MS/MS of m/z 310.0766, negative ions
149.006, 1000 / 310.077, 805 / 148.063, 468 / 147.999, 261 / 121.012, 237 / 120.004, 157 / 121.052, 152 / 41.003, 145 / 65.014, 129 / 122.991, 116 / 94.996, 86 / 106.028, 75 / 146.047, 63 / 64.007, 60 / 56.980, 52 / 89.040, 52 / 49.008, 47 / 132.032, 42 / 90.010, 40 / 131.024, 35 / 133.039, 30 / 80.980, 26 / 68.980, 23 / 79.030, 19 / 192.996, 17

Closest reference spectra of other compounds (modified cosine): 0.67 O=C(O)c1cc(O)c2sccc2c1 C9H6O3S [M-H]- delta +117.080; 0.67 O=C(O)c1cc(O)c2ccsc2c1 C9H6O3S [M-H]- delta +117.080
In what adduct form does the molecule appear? [M-H]-
Possible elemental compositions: C14H15ClFN3O2 (+0.6 ppm), C15H13N5OS (-0.7 ppm), C17H14ClN3O (+4.3 ppm), C12H19F2NO2S2 (+4.3 ppm); 26 CHNOPSFCl formulas within 5 ppm
Provide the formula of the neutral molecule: C15H13N5OS
Substructures: furan, thiophene, pyrazole, pyrimidine
Which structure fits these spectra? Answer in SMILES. c1c(-c2ccoc2)csc1CNc1ncnc2c1cnn2C
Instrument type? Orbitrap ID-X, MSn scans merged into one pseudo-MS2
CE: NCE 20/40/45/60 merged
